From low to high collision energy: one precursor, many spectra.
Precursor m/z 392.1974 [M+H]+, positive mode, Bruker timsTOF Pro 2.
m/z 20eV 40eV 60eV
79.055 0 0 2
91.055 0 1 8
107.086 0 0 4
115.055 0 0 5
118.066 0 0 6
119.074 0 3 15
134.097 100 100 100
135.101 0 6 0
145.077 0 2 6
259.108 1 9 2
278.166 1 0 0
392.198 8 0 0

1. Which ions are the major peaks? 134.097 C9H12N+; 119.074 C8H9N+
2. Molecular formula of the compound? C23H25N3O3
3. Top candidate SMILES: Cc1cc(C)c(NC(=O)C2CCOC2c2cnn(-c3ccccc3)c2)cc1CO
